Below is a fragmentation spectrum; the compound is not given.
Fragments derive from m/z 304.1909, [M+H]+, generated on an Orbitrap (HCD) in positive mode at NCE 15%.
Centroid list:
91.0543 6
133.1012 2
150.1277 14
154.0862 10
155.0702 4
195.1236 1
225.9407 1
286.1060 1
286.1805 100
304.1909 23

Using [M+H]+, the arithmetic 304.1909 - 1.0073 gives 303.1836 Da for M.
Candidates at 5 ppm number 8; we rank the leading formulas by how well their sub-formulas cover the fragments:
C18H25NO3 +0.6 ppm, 99%
C11H25N7OS -1.7 ppm, 89%
C8H23F2N7O3 +1.9 ppm, 85%
In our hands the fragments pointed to C18H25NO3: +0.6 ppm, RDBE 7.
Explaining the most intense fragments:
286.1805 C18H24NO2+, loss of water (H2O)
155.0702 C8H11O3+, loss of C10H15N
154.0862 C8H12NO2+, loss of C10H14O
150.1277 C10H16N+, loss of C8H10O3
91.0543 C7H7+, loss of C11H19NO3; benzyl/tropylium
Explained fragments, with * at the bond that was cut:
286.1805 *C(=O)C1CCCCC1C(=O)NC(C)CCc1ccccc1
155.0702 *C(=O)C1CCCCC1C(=O)O
154.0862 *NC(=O)C1CCCCC1C(*)=O
150.1277 *NC(C)CCc1ccccc1
This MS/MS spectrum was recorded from CC(CCc1ccccc1)NC(=O)C1CCCCC1C(=O)O, which has the formula C18H25NO3.
